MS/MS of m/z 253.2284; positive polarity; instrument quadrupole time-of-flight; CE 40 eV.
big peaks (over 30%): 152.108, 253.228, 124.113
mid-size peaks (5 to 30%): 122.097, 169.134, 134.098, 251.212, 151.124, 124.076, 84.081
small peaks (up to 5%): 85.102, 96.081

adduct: [M+H]+
neutral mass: 252.2202
precursor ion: C15H29N2O+
fragments: 169.134 C9H17N2O+, 152.108 C9H14NO+, 151.124 C9H15N2+, 134.098 C9H12N+, 124.113 C8H14N+, 124.076 C7H10NO+, 122.097 C8H12N+, 84.081 C5H10N+
diagnostic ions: 84.081 = tetrahydropyridinium (piperidine type)
formula: C15H28N2O
rdbe: 3
groups: amide; tertiary amine; piperidine; pyrrolidine
smiles: CC(NC(=O)C1CC2CCCCN2C1)C(C)(C)C
